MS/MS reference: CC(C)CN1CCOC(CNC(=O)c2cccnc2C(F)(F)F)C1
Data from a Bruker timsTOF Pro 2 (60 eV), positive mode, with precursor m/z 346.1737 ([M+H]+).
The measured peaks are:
72.081	3	C4H10N+
76.019	3	C5H2N+
80.050	4	C5H6N+
82.066	5	C5H8N+
96.025	25
100.076	8	C5H10NO+
146.021	100	C6H3F3N+
174.016	32	C7H3F3NO+
